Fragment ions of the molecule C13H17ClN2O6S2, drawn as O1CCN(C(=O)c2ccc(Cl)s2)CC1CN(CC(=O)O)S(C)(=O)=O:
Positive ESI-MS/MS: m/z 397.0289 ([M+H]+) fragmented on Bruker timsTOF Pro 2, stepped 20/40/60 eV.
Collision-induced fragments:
| Ion m/z | RA | Annotation |
| --- | --- | --- |
| 397.0303 | 25 | C13H18ClN2O6S2+ |
| 207.0807 | 26 | C7H15N2O3S+ |
| 144.9516 | 100 | C5H2ClOS+ |
| 122.0274 | 13 | C3H8NO2S+ |
| 116.9565 | 4 | C4H2ClS+ |
| 98.0605 | 2 | C5H8NO+ |
| 72.9836 | 5 |  |
